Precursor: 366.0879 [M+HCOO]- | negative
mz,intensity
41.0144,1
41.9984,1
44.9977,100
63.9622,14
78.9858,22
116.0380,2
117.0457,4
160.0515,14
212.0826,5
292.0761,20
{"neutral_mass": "321.0896", "formula": "C13H15N5O3S", "fragments": "78.9858 CH3O2S-; 63.9622 O2S-", "name": "1-[2-(3-methanesulfonylpyrrolidine-1-carbonyl)phenyl]-1H-1,2,3,4-tetrazole", "smiles": "c1cccc(C(=O)N2CCC(S(C)(=O)=O)C2)c1-n1cnnn1", "instrument": "Orbitrap ID-X, MSn scans merged into one pseudo-MS2", "collision_energy": "NCE 15/20/40/60 merged"}
